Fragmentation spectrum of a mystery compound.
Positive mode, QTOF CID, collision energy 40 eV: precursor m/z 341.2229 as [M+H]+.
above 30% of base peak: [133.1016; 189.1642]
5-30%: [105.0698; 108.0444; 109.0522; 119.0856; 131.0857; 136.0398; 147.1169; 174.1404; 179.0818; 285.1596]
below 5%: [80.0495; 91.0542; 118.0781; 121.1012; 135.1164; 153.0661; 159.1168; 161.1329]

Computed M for [M+H]+: 341.2229 - 1.0073 = 340.2156
The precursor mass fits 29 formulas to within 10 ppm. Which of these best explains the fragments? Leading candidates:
C14H28N8S -0.4 ppm, 94%
C21H28N2O2 +1.6 ppm, 100%
C18H29FN2O3 -1.8 ppm, 95%
C18H32N2O2S -8.3 ppm, 95%
Top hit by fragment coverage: C21H28N2O2 [+1.6 ppm, RDBE 9]
Sub-formulas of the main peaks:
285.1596 C17H21N2O2+, loss of butene (C4H8)
189.1642 C14H21+, loss of C7H8N2O2
174.1404 C13H18+, loss of C8H11N2O2
147.1169 C11H15+, loss of C10H14N2O2
136.0398 C7H6NO2+, loss of C14H23N
133.1016 C10H13+, loss of C11H16N2O2
131.0857 C10H11+, loss of C11H18N2O2
Fragment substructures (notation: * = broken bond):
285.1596 *c1cc(C)c(CCNC(=O)c2ccn(C)c(=O)c2)c(C)c1
189.1642 *CCc1c(C)cc(C(C)(C)C)cc1C
174.1404 *Cc1c(C)cc(C(C)(C)C)cc1C
136.0398 *C(=O)c1ccn(C)c(=O)c1
We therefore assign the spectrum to c1(C)cc(C(C)(C)C)cc(C)c1CCNC(=O)c1ccn(C)c(=O)c1, a compound of formula C21H28N2O2.
